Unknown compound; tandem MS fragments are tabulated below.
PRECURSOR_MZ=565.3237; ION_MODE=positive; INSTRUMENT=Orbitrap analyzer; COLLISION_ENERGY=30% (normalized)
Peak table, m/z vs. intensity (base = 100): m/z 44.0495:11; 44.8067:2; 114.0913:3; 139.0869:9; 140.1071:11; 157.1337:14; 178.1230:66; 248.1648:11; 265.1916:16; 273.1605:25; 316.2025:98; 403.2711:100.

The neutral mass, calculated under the [M+H]+ assumption, is 565.3237 - 1.0073 = 564.3164 Da.
Mass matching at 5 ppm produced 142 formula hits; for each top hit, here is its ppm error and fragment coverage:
C25H44F3N6O3P -0.1 ppm, 99%
C29H48N4O3S2 -0.6 ppm, 99%
C24H40F4N8O3 +0.8 ppm, 99%
C28H44N4O8 +0.9 ppm, 99%
Fragment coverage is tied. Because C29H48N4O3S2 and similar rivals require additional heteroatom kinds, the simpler C28H44N4O8 is chosen (+0.9 ppm; RDBE 9).
Breaking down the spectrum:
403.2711 C22H35N4O3+, loss of an anhydrohexose (C6H10O5)
316.2025 C18H26N3O2+, loss of C10H19NO6
273.1605 C16H21N2O2+, loss of C12H24N2O6
265.1916 C15H25N2O2+, loss of C13H20N2O6
248.1648 C15H22NO2+, loss of C13H23N3O6
178.1230 C11H16NO+, loss of C17H29N3O7
157.1337 C8H17N2O+, loss of C20H28N2O7
140.1071 C8H14NO+, loss of C20H31N3O7
44.0495 C2H6N+, loss of C26H39N3O8
The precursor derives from Mizagliflozin (C28H44N4O8), SMILES Cc1cc(OCCCNCC(C)(C)C(N)=O)ccc1Cc1c(OC2OC(CO)C(O)C(O)C2O)n[nH]c1C(C)C.
